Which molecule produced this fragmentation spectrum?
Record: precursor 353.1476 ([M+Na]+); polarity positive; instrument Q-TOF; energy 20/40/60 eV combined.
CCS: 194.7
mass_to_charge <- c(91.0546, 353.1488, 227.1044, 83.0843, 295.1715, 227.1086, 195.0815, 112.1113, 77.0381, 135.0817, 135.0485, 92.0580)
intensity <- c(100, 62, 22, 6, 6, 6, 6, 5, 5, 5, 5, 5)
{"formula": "C18H22N2O4", "name": "3-ethoxyspiro[3.3]heptan-1-yl 3-ethyl-[1,2]oxazolo[5,4-b]pyridine-5-carboxylate", "smiles": "CCOC1CC(OC(=O)c2cnc3onc(CC)c3c2)C12CCC2"}
